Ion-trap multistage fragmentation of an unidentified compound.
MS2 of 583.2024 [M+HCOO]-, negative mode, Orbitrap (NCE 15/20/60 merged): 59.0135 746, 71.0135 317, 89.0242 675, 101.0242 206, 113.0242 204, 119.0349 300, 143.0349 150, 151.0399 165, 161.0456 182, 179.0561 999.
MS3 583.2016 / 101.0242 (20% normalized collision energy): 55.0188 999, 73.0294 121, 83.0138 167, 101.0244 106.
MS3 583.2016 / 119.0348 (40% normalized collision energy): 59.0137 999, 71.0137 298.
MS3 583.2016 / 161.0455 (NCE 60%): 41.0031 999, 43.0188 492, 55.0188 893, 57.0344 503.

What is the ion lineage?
C27H35O14-, minus C23H30O11 gives C4H5O3-
C27H35O14-, minus C23H28O10 gives C4H7O4-
C27H35O14-, minus C21H26O9 gives C6H9O5-
Formula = C26H34O12
Smiles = COc1cc(C2OCC(C(OC3OC(CO)C(O)C(O)C3O)c3ccc(O)c(OC)c3)C2CO)ccc1O
Name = Tanegoside (Not validated)
